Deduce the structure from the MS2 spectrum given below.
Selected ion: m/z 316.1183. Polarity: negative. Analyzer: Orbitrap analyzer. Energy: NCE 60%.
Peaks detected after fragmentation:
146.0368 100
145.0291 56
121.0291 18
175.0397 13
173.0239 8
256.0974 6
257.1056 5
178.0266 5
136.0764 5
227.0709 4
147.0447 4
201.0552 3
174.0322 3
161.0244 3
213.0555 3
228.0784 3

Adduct [M-H]- -> M = 316.1183 + 1.0073 = 317.1256 Da
5 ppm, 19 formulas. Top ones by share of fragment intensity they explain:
C11H20N5O4P +0.9 ppm, 96%
C15H21F2NO2S -1.7 ppm, 99%
C17H19NO5 -2.4 ppm, 100%
Result: C17H19NO5 (-2.4 ppm, RDBE 9). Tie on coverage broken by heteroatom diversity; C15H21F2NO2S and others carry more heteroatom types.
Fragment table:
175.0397 C10H7O3-, loss of C7H11NO2
173.0239 C10H5O3-, loss of C7H13NO2
146.0368 C9H6O2-, loss of C8H12NO3
145.0291 C9H5O2-, loss of C8H13NO3
121.0291 C7H5O2-, loss of C10H13NO3
The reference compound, COc1ccc2c(c1)C=C(C(=O)N1CCC(C(=O)O)CC1)CO2, has the formula C17H19NO5.
